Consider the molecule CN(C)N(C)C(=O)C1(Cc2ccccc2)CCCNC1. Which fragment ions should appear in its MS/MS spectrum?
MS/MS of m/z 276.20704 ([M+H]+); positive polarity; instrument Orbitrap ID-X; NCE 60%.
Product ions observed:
174.12792 17
129.06970 3
96.08051 2
91.05395 100
83.07266 13
82.06484 19
75.09139 14
70.06477 2
68.04919 2
44.04930 9
